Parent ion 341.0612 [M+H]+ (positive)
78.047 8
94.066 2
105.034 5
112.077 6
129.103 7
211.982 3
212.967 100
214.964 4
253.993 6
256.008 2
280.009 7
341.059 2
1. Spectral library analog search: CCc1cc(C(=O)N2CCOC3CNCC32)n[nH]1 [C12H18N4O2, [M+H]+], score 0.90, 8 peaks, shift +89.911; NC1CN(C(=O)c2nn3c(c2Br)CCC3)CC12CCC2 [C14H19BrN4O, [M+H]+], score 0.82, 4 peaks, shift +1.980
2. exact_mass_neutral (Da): 340.0535
3. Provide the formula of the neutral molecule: C13H17BrN4O2
4. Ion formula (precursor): C13H18BrN4O2+
5. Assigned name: 5-[(4aR,7aS)-octahydropyrrolo[3,4-b][1,4]oxazine-4-carbonyl]-4-bromo-3-cyclopropyl-1H-pyrazole
6. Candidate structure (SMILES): O=C(c1[nH]nc(C2CC2)c1Br)N1CCOC2CNCC21
7. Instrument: Bruker timsTOF Pro 2
8. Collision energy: 40 eV
9. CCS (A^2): 170.6
